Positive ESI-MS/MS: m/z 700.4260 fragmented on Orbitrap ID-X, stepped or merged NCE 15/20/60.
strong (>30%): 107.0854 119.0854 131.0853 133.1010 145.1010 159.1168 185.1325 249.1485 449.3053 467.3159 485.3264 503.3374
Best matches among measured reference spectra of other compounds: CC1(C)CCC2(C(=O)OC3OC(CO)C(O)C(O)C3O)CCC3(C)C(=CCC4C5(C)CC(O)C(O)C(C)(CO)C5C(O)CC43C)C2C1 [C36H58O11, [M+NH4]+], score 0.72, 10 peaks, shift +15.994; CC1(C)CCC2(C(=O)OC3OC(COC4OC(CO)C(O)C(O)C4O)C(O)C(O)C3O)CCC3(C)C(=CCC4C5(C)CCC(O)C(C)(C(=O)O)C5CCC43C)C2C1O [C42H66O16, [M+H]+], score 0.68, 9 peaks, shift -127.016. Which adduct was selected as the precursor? [M+NH4]+. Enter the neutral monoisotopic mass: 682.3928. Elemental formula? C36H58O12. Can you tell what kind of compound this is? Triterpenoids. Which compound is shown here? Combreglucoside. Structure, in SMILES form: CC1(C)CCC2(C(=O)OC3OC(CO)C(O)C(O)C3O)CCC3(C)C(=CCC4C5(C)CC(O)C(O)C(C)(CO)C5C(O)CC43C)C2C1O. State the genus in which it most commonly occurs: Combretum.
